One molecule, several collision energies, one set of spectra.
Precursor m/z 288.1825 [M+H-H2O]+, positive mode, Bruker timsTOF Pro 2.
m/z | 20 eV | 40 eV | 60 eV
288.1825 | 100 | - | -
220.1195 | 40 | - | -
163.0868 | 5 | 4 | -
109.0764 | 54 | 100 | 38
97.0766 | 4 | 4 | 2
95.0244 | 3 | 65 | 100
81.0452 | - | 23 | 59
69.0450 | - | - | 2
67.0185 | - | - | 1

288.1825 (C15H22N5O+) is most intense at low collision energy but is overtaken by 95.0244 (C4H3N2O+) at high collision energy.
Peak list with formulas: 220.1195 C10H14N5O+; 109.0764 C6H9N2+; 95.0244 C4H3N2O+; 81.0452 C4H5N2+. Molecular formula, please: C15H23N5O2. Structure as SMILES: COCCc1noc(CN2CCCC(c3ccnn3C)C2)n1. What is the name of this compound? 1-{[3-(2-methoxyethyl)-1,2,4-oxadiazol-5-yl]methyl}-3-(1-methyl-1H-pyrazol-5-yl)piperidine.
